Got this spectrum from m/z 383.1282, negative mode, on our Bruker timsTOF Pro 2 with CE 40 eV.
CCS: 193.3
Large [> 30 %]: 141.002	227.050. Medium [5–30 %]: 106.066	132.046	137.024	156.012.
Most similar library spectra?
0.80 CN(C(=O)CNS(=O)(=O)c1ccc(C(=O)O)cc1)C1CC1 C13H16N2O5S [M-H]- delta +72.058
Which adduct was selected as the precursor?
[M-H]-
Neutral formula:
C17H24N2O6S
Loss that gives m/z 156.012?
C11H17NO4
Degrees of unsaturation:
7
Elucidated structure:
COC1CCC(N(C)C(=O)CNS(=O)(=O)c2ccc(C(=O)O)cc2)CC1
Which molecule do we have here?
4-({[(4-methoxycyclohexyl)(methyl)carbamoyl]methyl}sulfamoyl)benzoic acid
